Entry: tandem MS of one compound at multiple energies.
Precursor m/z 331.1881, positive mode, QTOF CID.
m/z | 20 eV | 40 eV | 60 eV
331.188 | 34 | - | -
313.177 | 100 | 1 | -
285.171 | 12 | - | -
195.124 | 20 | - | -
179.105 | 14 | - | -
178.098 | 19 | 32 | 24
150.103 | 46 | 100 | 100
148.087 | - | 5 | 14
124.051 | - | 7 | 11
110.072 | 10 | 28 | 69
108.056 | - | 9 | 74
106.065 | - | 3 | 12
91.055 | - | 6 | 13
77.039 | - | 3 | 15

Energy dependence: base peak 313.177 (C16H21N6O+) at low CE -> 150.103 (C8H12N3+) at high CE.
Ion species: [M+H]+
List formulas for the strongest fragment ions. 313.177 C16H21N6O+, 195.124 C9H15N4O+, 178.098 C9H12N3O+, 150.103 C8H12N3+, 148.087 C8H10N3+, 124.051 C5H6N3O+, 110.072 C5H8N3+, 108.056 C5H6N3+
Assigned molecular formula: C16H22N6O2
SMILES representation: Cn1ccc(N2CCCC(n3cc(CC4(O)CCC4)nn3)C2=O)n1
Compound: 3-{4-[(1-hydroxycyclobutyl)methyl]-1H-1,2,3-triazol-1-yl}-1-(1-methyl-1H-pyrazol-3-yl)piperidin-2-one
